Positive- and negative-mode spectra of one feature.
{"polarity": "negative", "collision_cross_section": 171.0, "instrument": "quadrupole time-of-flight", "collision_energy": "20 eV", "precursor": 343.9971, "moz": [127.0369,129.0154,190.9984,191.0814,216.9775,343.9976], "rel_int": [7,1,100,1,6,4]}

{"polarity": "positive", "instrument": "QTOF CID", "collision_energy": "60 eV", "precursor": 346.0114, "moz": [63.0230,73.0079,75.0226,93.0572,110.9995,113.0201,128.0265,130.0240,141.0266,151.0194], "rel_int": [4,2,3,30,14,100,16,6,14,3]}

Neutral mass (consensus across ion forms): 345.0044 from 343.9971 as [M-H]-; 345.0041 from 346.0114 as [M+H]+
1. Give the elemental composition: C14H10ClF2NO3S
2. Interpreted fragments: from the [M-H]- precursor, 216.9775 C8H3F2O3S-, 190.9984 C7H5F2O2S-
3. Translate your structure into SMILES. O=C(CS(=O)(=O)c1ccc(F)c(F)c1)Nc1cccc(Cl)c1
4. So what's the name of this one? N-(3-chlorophenyl)-2-(3,4-difluorobenzenesulfonyl)acetamide
